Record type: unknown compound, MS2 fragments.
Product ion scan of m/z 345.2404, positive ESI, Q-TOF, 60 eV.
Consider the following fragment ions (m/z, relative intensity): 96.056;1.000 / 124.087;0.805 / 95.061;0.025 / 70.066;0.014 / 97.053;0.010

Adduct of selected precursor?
[M+H]+
For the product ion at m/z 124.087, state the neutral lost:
C12H19N3O
Provide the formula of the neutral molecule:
C18H28N6O
What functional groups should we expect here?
tertiary amine; pyridine; pyrrolidine
Give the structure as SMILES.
CCn1nc(C)c(CN2CCC(Oc3ccnc(CN(C)C)c3)C2)n1
